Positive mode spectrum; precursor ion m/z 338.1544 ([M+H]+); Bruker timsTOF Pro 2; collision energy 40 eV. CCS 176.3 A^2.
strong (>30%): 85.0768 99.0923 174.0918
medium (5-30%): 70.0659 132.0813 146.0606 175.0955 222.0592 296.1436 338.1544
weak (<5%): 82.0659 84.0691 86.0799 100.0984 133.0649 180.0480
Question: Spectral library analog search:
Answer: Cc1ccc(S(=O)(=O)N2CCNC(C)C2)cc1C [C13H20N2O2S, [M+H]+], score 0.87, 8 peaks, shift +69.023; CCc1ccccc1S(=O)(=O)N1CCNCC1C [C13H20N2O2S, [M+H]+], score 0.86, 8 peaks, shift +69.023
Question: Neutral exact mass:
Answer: 337.1460
Question: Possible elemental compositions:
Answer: C21H20FNO2 (-2.0 ppm), C13H22ClF2N5O (-2.9 ppm), C16H23N3O3S (+3.3 ppm), C9H17F6N7 (+6.4 ppm), C11H21F2N7OS (-7.5 ppm); 46 CHNOPSFCl formulas within 10 ppm
Question: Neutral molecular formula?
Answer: C16H23N3O3S
Question: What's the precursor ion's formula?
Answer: C16H24N3O3S+
Question: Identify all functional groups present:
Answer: amide, secondary amine, sulfonamide, benzene ring, piperazine
Question: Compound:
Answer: 1-{7-[(2-methylpiperazin-1-yl)sulfonyl]-1,2,3,4-tetrahydroquinolin-1-yl}ethan-1-one
Question: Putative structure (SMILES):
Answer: CC(=O)N1CCCc2ccc(S(=O)(=O)N3CCNCC3C)cc21
